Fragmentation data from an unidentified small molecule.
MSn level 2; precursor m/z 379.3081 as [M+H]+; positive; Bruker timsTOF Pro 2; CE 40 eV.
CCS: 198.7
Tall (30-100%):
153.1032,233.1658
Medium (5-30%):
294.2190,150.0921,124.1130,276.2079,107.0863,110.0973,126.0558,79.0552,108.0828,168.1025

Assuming [M+H]+, subtracting the adduct gives 379.3081 - 1.0073 = 378.3008 Da for the neutral.
Considering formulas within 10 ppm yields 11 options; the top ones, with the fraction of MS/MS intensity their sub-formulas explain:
C14H38N10S +1.7 ppm, 18%
C21H38N4O2 +3.6 ppm, 98%
C16H36F2N8 -6.0 ppm, 26%
C26H38N2 -7.1 ppm, 16%
C14H35FN10O +7.6 ppm, 27%
Annotation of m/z 126.0558 as C6H8NO2+ requires C21H38N4O2; C14H35FN10O cannot supply it.
Top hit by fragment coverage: C21H38N4O2 [+3.6 ppm, RDBE 5]
Product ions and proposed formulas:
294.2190 C16H28N3O2+, loss of piperidine (C5H11N)
233.1658 C14H21N2O+, loss of C7H18N2O
153.1032 C8H13N2O+, loss of C13H26N2O
150.0921 C9H12NO+, loss of C12H27N3O
124.1130 C8H14N+, loss of C13H25N3O2
So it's CN1CCC(CNC(=O)N2CCC(O)(C3CC3)CC2)(N2CCCCC2)CC1, which fits C21H38N4O2.
